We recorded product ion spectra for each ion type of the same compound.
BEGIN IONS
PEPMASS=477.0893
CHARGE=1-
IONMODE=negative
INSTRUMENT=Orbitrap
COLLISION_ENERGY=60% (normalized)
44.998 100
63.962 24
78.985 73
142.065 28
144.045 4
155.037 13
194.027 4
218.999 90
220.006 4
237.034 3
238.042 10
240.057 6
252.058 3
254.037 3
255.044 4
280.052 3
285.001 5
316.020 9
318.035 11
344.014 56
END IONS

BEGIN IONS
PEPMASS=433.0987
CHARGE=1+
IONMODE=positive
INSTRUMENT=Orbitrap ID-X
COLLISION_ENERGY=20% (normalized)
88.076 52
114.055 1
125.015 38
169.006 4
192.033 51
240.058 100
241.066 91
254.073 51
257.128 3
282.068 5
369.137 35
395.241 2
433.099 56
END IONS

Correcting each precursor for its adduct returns 432.0911 from 477.0893 as [M+HCOO]-, 432.0914 from 433.0987 as [M+H]+.
Q: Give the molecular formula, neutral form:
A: C21H21ClN2O4S
Q: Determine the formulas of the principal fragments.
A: from the [M+HCOO]- precursor, 344.014 C17H11ClNO3S-; 318.035 C16H13ClNO2S-; 238.042 C15H9ClN-; 78.985 CH3O2S-; 63.962 O2S-
Q: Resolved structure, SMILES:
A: O=C(CS(=O)(=O)c1cn(Cc2ccc(Cl)cc2)c2ccccc12)N1CCOCC1
